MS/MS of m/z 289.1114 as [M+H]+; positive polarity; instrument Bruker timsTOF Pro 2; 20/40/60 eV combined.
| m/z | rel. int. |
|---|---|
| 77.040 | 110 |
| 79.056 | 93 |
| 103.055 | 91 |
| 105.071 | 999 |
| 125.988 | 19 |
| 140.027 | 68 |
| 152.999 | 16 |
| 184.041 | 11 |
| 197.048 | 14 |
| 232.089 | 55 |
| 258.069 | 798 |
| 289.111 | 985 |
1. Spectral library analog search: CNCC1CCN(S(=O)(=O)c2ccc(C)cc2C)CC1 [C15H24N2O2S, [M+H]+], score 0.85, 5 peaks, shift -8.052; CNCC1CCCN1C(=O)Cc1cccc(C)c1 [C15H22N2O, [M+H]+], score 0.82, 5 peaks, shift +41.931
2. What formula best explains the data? C16H17ClN2O
3. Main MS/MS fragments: 258.069 C15H13ClNO+; 105.071 C8H9+; 77.040 C6H5+
4. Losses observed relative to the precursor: CH5N (methylamine) to 258.069
5. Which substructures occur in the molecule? amide, aniline nitrogen, benzene ring, aryl chloride
6. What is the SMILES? CNC(=O)c1ccc(NCc2cccc(C)c2)cc1Cl
